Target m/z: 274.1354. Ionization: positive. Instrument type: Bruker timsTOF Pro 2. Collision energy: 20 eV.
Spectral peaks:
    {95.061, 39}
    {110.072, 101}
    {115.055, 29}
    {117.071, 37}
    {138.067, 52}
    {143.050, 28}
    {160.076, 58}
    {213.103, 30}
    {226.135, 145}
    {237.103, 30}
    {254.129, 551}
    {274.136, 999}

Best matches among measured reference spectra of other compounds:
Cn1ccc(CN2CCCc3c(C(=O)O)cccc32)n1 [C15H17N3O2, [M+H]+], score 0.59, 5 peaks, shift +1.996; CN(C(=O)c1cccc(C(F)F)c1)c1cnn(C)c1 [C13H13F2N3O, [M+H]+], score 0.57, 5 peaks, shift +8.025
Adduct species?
[M+H]+
Based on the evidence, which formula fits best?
C15H16FN3O
Determine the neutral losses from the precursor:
FH (hydrogen fluoride) to 254.129
What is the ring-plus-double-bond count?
9
SMILES:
Cc1n[nH]c(C)c1NC(=O)C1CC1(F)c1ccccc1
